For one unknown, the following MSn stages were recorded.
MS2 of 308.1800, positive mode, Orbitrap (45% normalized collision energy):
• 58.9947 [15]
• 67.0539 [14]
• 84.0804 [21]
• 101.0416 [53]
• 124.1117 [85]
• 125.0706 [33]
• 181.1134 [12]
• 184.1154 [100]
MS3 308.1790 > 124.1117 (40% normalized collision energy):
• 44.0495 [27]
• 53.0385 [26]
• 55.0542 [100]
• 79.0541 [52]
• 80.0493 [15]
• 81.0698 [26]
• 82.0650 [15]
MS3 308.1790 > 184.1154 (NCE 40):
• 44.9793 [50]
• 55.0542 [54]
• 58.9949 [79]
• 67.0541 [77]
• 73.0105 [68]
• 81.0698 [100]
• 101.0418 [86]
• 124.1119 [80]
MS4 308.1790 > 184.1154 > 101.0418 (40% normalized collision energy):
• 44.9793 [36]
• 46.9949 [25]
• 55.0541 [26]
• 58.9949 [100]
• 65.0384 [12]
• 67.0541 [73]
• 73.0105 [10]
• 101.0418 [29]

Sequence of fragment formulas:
C16H26N3OS+ -(C8H12N2OS)-> C8H14N+
C16H26N3OS+ -(C6H8N2O)-> C10H18NS+ -(C5H9N)-> C5H9S+
{"adduct": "[M+H]+", "formula": "C16H25N3OS", "name": "5-ethyl-2-{[1-(thian-4-yl)piperidin-4-yl]oxy}pyrimidine", "smiles": "CCc1cnc(OC2CCN(C3CCSCC3)CC2)nc1"}
